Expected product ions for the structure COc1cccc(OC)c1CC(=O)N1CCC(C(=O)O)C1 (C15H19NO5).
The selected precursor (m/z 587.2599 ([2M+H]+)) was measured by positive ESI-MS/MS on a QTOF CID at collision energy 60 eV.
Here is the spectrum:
intense, > 30 %	116.0716 [C5H10NO2+]; 151.0764 [C9H11O2+]
moderate, 5–30 %	77.0399 [C6H5+]; 98.0607 [C5H8NO+]; 121.0652 [C8H9O+]; 294.1355 [C15H20NO5+]
faint, ≤ 5 %	123.0803 [C8H11O+]
Ion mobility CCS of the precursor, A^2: 230.5
